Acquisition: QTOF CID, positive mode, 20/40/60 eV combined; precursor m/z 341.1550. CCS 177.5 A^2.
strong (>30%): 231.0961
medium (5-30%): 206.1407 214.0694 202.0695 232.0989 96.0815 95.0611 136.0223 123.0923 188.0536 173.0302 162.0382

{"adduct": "[M+H]+", "formula": "C17H20N6S", "smiles": "c1ccc2sc(C3CCCCN3Cc3nnnn3C3CC3)nc2c1", "name": "2-{1-[(1-cyclopropyl-1H-1,2,3,4-tetrazol-5-yl)methyl]piperidin-2-yl}-1,3-benzothiazole"}
